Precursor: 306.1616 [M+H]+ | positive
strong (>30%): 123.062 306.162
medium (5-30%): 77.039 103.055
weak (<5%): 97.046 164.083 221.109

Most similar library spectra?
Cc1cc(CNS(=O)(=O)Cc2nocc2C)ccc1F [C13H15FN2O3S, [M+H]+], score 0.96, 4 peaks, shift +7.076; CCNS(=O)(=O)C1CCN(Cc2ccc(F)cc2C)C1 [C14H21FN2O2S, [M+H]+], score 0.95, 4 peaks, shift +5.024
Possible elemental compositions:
C9H20FN9S (-1.0 ppm), C18H24ClNO (-1.0 ppm), C16H20FN3O2 (+1.2 ppm), C15H25ClFNO2 (-4.8 ppm), C14H19F4N3 (+9.2 ppm); 20 CHNOPSFCl formulas within 10 ppm
Neutral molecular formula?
C16H20FN3O2
Give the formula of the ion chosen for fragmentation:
C16H21FN3O2+
How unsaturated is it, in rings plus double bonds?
8
What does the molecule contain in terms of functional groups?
alcohol, tertiary amine, benzene ring, pyrrolidine, pyrazole, aryl fluoride
What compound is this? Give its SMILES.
Cc1cc(CN2CC(O)C(Oc3cnn(C)c3)C2)ccc1F
Name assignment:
(3R,4R)-1-[(4-fluoro-3-methylphenyl)methyl]-4-[(1-methyl-1H-pyrazol-4-yl)oxy]pyrrolidin-3-ol
Instrument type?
Bruker timsTOF Pro 2
CE:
stepped 20/40/60 eV
Collision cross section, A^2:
176.0
